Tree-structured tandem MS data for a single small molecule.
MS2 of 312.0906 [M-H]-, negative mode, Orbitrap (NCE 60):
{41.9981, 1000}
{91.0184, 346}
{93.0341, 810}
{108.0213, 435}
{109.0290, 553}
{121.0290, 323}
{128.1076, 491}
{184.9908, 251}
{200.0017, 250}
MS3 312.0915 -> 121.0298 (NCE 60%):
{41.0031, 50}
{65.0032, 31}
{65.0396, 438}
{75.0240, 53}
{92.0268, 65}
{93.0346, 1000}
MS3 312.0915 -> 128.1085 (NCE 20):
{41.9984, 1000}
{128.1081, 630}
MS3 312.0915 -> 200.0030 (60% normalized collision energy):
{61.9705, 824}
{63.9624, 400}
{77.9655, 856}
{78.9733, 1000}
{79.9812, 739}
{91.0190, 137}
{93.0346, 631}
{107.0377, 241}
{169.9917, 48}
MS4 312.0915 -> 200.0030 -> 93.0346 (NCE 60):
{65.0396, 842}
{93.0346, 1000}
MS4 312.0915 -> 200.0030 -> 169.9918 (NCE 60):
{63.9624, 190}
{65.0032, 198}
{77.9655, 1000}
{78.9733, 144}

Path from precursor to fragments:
C14H18NO5S- -(C7H13NO3S)-> C7H5O2-
C14H18NO5S- -(C7H4O4S)-> C7H14NO-
C14H18NO5S- -(C7H12O)-> C7H6NO4S- -(CHNO3S)-> C6H5O-
C14H18NO5S- -(C7H12O)-> C7H6NO4S- -(CH2O)-> C6H4NO3S-
formula: C14H19NO5S
smiles: CC(C)C(C)CC(=O)NS(=O)(=O)c1ccc2c(c1)OCO2
